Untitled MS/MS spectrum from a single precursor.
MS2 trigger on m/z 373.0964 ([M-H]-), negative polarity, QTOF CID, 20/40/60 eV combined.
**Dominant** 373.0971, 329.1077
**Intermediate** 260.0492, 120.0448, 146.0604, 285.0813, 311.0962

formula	C19H19ClN2O4
smiles	c1(C(=O)O)ccc(C(=O)NCc2cc(Cl)ccc2N2CCOCC2)cc1
